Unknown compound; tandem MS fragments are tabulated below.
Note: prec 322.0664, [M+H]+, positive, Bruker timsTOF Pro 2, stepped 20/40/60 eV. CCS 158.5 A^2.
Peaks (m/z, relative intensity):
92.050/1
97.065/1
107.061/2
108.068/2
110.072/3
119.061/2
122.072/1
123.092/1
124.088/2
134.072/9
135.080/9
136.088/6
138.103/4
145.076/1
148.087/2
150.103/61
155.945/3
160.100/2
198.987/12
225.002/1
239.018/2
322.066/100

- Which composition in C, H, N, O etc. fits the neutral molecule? C13H16BrN5
- Can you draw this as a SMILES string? Cn1cnnc1C1CCCN(c2ncccc2Br)C1
